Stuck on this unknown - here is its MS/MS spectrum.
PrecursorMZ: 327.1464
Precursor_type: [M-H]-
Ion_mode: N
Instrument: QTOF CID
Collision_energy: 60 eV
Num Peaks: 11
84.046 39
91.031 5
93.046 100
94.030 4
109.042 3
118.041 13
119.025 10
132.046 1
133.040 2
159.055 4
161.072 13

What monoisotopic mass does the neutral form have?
328.1535
Report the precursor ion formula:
C17H19N4O3-
Composition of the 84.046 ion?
C4H6NO-
Name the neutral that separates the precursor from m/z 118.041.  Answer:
C11H15NO3
Molecular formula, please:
C17H20N4O3
Detected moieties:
amide, lactam, pyridine
Connectivity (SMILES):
O=C(NC1CC(=O)N(C2CC2)C1)c1ccnc(NC(=O)C2CC2)c1
